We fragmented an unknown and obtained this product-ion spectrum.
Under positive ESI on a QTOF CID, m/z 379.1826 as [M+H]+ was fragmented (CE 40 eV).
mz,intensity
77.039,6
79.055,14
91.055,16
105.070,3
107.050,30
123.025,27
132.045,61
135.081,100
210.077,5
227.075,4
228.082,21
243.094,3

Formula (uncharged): C23H23FN2O2. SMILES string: CCOc1cccc(CNCc2cccc(NC(=O)c3ccc(F)cc3)c2)c1.
